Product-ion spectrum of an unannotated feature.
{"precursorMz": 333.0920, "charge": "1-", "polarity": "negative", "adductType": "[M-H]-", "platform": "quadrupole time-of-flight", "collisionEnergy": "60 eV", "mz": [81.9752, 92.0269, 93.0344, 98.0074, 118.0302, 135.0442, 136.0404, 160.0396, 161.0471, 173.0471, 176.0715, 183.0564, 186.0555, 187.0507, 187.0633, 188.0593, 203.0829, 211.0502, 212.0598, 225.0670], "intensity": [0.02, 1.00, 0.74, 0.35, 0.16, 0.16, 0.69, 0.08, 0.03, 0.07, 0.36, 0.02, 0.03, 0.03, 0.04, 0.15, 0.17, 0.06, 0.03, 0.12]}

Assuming [M-H]-, subtracting the adduct gives 333.0920 + 1.0073 = 334.0993 Da for the neutral.
Accurate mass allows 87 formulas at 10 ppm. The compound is C16H18N2O4S (+1.6 ppm, 9 rings plus double bonds).
Working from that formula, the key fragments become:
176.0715 C10H10NO2-, loss of C6H7NO2S
136.0404 C7H6NO2-, loss of C9H11NO2S
98.0074 C4H4NS-, loss of C12H13NO4
93.0344 C6H5O-, loss of C10H12N2O3S
92.0269 C6H4O-, loss of C10H13N2O3S
Cleaved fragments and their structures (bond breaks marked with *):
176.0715 *Oc1cccc(C(=O)NC(*)(C)C)c1
136.0404 *NC(=O)c1cccc(O*)c1
98.0074 *c1ncc(C)s1
93.0344 *Oc1cccc(*)c1
Note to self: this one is Cc1cnc(C(C)(C)NC(=O)c2cccc(OCC(=O)O)c2)s1, C16H18N2O4S.
